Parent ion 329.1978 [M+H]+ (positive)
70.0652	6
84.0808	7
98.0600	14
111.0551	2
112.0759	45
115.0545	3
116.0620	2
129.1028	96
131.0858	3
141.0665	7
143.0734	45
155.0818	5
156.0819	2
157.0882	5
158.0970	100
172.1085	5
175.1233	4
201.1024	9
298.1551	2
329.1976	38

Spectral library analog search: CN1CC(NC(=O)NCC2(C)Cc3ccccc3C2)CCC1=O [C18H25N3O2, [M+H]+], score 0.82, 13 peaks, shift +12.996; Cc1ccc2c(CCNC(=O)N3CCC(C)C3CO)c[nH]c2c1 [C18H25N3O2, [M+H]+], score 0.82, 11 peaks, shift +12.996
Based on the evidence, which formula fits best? C18H24N4O2
Main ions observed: 201.1024 C12H13N2O+, 158.0970 C11H12N+, 143.0734 C10H9N+, 141.0665 C6H9N2O2+, 129.1028 C6H13N2O+, 112.0759 C6H10NO+, 98.0600 C5H8NO+, 84.0808 C5H10N+
What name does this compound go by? 3-[2-(7-methyl-1H-indol-3-yl)ethyl]-1-(1-methyl-6-oxopiperidin-3-yl)urea
Write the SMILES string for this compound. c1(C)cccc2c(CCNC(=O)NC3CCC(=O)N(C)C3)c[nH]c12
Instrument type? Bruker timsTOF Pro 2
CE: stepped 20/40/60 eV
Collision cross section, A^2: 168.5
